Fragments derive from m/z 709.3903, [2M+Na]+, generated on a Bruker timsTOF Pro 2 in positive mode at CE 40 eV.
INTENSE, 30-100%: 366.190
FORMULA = C18H25N5O2
